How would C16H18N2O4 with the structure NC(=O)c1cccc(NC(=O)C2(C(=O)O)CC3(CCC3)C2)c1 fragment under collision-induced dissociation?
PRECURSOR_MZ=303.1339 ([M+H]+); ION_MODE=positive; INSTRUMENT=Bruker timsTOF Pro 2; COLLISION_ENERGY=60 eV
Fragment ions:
abundant (above 30% of base peak): 77.039, 91.055, 94.066, 144.045
less abundant (5-30%): 75.023, 89.039, 92.050, 93.071, 103.019, 116.050, 120.046, 200.032
CCS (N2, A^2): 177.0
